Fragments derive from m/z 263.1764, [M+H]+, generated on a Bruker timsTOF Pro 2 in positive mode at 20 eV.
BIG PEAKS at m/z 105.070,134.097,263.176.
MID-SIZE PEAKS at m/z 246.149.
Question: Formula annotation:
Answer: C15H22N2O2
Question: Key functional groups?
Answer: amide, secondary amine, benzene ring
Question: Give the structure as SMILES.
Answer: Cc1ccccc1CNCC1(C(N)=O)CCOCC1
Question: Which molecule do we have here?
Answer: 4-({[(2-methylphenyl)methyl]amino}methyl)oxane-4-carboxamide
